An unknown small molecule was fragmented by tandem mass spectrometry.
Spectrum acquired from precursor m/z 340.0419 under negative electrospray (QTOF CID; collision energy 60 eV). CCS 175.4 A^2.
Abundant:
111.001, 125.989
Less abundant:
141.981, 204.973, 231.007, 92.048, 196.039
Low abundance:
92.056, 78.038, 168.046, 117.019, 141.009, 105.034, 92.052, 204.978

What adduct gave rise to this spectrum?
[M-H]-
Elemental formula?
C15H16ClNO4S
Give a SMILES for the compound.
CCOc1ccccc1NS(=O)(=O)c1ccc(Cl)c(OC)c1
